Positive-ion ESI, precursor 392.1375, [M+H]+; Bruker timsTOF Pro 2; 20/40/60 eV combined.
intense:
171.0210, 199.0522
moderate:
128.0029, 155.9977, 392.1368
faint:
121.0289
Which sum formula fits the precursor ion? C19H23ClN3O4+
Assigned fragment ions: 199.0522 C10H12ClO2+, 171.0210 C8H8ClO2+, 121.0289 C7H5O2+
Which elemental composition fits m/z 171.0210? C8H8ClO2+
Candidate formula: C19H22ClN3O4
Calculate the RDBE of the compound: 10
Which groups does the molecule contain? amide; methoxy; secondary amine; benzene ring; pyrrolidine; aryl chloride
Propose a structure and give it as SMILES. CCOc1c(Cl)cc(CNC(=O)c2ncoc2C2C3CNC2C3)cc1OC
